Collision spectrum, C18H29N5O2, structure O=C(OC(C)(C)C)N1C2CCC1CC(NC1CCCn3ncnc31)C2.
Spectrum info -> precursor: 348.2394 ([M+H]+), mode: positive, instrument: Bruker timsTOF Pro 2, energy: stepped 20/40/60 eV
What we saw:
68.0495 , 5 = C4H6N+;
69.0437 , 2;
70.0657 , 6 = C4H8N+;
82.0659 , 7 = C5H8N+;
93.0689 , 2 = C7H9+;
94.0725 , 3;
110.0972 , 23 = C7H12N+;
122.0713 , 78 = C6H8N3+;
139.0985 , 25 = C6H11N4+;
154.0856 , 9 = C8H12NO2+;
171.1123 , 3 = C8H15N2O2+;
223.1451 , 32 = C12H19N2O2+;
224.1414 , 3;
274.1652 , 13 = C14H20N5O+;
292.1775 , 100 = C14H22N5O2+
